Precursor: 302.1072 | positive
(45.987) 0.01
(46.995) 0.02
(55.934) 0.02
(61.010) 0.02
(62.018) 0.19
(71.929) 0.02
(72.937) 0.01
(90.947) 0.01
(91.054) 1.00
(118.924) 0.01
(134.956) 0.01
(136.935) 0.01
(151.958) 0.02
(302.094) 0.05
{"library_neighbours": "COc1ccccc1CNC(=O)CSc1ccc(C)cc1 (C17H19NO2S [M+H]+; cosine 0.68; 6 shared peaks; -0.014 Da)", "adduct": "[M+H]+", "candidate_formulas": "C14H15N5OS (+0.6 ppm), C9H18F2N3O4P (-1.2 ppm), C11H16FN5O2S (-3.2 ppm); 19 CHNOPSFCl formulas within 5 ppm", "formula": "C14H15N5OS", "fragments": "91.054 C7H7+; 62.018 C2H6S+", "diagnostic_ions": "91.054 = benzyl/tropylium", "smiles": "Nc1ncn(Cc2ccccc2)c2nc(SCCO)nc1-2", "instrument": "Orbitrap ID-X", "collision_energy": "45% (normalized)"}
